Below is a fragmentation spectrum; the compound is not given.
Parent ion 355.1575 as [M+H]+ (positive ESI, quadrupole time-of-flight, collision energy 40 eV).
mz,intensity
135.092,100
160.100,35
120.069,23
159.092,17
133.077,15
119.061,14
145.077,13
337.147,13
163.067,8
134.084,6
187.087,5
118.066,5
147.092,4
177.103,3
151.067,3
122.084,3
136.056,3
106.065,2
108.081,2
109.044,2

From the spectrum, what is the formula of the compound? C19H19FN4O2
Which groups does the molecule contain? amide, aniline nitrogen, benzene ring, aryl fluoride
Report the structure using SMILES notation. c1cccc(N(C)C(C)=O)c1NCc1nc(-c2ccc(F)c(C)c2)no1
